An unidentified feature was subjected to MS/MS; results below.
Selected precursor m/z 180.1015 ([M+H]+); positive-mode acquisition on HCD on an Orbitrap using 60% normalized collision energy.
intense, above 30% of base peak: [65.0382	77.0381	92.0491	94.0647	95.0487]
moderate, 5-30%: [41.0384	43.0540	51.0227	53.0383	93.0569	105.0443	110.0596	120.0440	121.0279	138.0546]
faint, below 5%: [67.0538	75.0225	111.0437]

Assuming [M+H]+, what neutral mass results? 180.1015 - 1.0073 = 179.0942 Da.
2 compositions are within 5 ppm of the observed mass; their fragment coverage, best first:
C10H13NO2 -2.3 ppm, 96%
C5H14ClN5 +2.5 ppm, 9%
In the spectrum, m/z 94.0647 is attributed to C6H8N+ from C10H13NO2, which C5H14ClN5 cannot reproduce.
Fragment-based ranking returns C10H13NO2; error = -2.3 ppm, RDBE = 5.
Working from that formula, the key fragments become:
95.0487 C6H7O+, loss of C4H7NO
94.0647 C6H8N+, loss of C4H6O2
93.0569 C6H7N+, loss of C4H7O2
92.0491 C6H6N+, loss of C4H8O2
77.0381 C6H5+, loss of C4H9NO2; phenyl
43.0540 C3H7+, loss of C7H7NO2
41.0384 C3H5+, loss of C7H9NO2
Which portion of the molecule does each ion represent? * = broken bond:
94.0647 *Nc1cccc(*)c1
93.0569 *Nc1cccc(*)c1
92.0491 *Nc1cccc(*)c1
77.0381 *c1cccc(*)c1
Formula C10H13NO2 - structure CC(C)Nc1cccc(C(=O)O)c1.
